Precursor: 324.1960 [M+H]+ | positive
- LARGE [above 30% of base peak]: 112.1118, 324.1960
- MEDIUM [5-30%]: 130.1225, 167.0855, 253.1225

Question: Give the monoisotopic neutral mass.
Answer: 323.1885
Question: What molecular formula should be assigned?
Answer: C21H25NO2
Question: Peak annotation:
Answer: 253.1225 C17H17O2+, 167.0855 C13H11+, 130.1225 C7H16NO+, 112.1118 C7H14N+
Question: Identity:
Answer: 1-pyrrolidin-1-ylpropan-2-yl 2,2-diphenylacetate
Question: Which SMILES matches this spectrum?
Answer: c1ccccc1C(C(=O)OC(C)CN1CCCC1)c1ccccc1
Question: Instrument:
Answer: Orbitrap ID-X
Question: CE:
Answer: 20% (normalized)
